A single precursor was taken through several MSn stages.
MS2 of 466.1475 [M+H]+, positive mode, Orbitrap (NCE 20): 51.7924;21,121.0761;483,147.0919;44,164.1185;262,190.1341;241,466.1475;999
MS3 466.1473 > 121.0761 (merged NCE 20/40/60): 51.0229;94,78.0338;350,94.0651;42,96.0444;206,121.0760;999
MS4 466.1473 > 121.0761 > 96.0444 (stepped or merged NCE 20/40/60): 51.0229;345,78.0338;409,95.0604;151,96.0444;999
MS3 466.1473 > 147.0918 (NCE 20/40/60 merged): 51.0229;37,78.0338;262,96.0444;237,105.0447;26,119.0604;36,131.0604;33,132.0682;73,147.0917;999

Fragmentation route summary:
C21H28N3O5S2+ -(C14H19NO5S2)-> C7H9N2+
C21H28N3O5S2+ -(C12H17NO5S2)-> C9H11N2+
What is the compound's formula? C21H27N3O5S2. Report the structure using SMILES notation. C1CN(c2ccccn2)CCN1C1CS(=O)(=O)CC1S(=O)(=O)c1ccc(OCC)cc1.
